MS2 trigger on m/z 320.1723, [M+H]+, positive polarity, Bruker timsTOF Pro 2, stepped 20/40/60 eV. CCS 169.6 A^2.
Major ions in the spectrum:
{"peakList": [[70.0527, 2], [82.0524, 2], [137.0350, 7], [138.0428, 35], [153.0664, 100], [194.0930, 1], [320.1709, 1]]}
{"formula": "C15H21N5O3", "rdbe": "8", "smiles": "COc1c(C(=O)N2CCCC(c3nc(C)no3)C2)c(C)nn1C"}
